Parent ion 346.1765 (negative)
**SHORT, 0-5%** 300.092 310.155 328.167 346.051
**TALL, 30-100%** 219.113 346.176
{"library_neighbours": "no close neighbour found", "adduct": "[M-H]-", "neutral_mass": "347.1845", "candidate_formulas": "C14H29F3NO3P (+0.2 ppm), C15H29ClF3NO2 (-0.3 ppm), C18H25N3O4 (-2.1 ppm); 18 CHNOPSFCl formulas within 5 ppm", "formula": "C18H25N3O4", "precursor_ion": "C18H24N3O4-", "smiles": "NC(=O)C1(O)CCN(C(=O)c2ccnc(OC3CCCCC3)c2)CC1", "name": "1-[2-(cyclohexyloxy)pyridine-4-carbonyl]-4-hydroxypiperidine-4-carboxamide", "instrument": "Orbitrap ID-X", "collision_energy": "20% (normalized)"}
